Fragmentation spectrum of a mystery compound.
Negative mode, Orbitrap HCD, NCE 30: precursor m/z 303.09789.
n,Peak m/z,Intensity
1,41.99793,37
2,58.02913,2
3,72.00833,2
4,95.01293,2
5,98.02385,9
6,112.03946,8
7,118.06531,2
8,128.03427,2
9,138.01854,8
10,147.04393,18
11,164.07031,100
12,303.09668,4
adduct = [M-H]-
formula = C15H16N2O5
smiles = O=C(CCc1cc(=O)[nH]o1)NC(Cc1ccccc1)C(=O)O
name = (2S)-2-[3-(3-hydroxy-1,2-oxazol-5-yl)propanoylamino]-3-phenylpropanoic acid
